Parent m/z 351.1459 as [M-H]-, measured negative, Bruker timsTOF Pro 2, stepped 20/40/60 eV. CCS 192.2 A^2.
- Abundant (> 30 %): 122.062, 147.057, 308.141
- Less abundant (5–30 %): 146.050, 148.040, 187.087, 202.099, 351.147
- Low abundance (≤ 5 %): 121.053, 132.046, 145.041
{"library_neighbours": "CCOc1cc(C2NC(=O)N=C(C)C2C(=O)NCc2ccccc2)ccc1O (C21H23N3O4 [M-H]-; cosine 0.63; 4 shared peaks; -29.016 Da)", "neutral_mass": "352.1535", "candidate_formulas": "C19H20N4O3 (-1.0 ppm), C12H25FN6OS2 (+4.7 ppm), C15H28O7S (-6.8 ppm), C14H26F2N4S2 (-10.0 ppm); 60 CHNOPSFCl formulas within 10 ppm", "formula": "C19H20N4O3", "smiles": "Cc1ccc2oc(NCC(O)CNc3nc4cc(C)ccc4o3)nc2c1"}
